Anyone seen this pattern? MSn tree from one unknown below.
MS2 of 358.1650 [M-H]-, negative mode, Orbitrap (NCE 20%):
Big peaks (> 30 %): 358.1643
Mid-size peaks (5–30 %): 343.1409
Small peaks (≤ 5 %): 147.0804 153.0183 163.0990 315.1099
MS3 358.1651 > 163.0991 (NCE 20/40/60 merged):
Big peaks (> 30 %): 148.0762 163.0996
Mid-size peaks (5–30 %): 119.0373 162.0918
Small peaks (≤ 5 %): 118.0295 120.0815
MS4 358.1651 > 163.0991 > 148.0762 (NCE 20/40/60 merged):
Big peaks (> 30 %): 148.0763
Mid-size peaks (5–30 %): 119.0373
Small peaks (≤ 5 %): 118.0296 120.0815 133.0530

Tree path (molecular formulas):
C20H24NO5- -(C10H11O4)-> C10H13NO- -(CH3)-> C9H10NO-
Formula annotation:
C20H25NO5
Top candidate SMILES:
COc1cc(C(=O)Nc2cc(C)c(O)cc2C(C)C)cc(OC)c1OC
